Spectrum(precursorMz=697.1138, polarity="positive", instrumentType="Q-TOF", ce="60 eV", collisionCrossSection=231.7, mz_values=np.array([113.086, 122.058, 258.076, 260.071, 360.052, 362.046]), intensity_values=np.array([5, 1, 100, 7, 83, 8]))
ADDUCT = [2M+Na]+
FORMULA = C13H17F2NO3S2
PRECURSOR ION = C26H34F4N2NaO6S4+
SMILES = c1(F)cc(SCC(=O)N(C)C(C)CS(C)(=O)=O)ccc1F
NAME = 2-[(3,4-difluorophenyl)sulfanyl]-N-(1-methanesulfonylpropan-2-yl)-N-methylacetamide
